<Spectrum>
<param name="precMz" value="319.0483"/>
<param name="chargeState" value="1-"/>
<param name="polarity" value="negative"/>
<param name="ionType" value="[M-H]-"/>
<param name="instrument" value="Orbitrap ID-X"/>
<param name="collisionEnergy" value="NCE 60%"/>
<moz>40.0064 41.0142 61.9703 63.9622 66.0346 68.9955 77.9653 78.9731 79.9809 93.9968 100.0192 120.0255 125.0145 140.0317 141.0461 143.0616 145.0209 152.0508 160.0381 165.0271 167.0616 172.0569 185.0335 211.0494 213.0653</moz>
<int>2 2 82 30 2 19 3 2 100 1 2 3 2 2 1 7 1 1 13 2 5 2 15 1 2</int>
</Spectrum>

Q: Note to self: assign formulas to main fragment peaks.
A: 143.0616 C9H7N2-, 79.9809 H2NO2S-, 77.9653 NO2S-, 68.9955 CF3-, 63.9622 O2S-, 61.9703 NOS-
Q: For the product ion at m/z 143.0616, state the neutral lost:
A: C2H3F3N2O2S
Q: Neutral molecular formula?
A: C11H11F3N4O2S
Q: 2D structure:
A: FC(F)(F)c1ccccc1-n1cc(CCS(N)(=O)=O)nn1
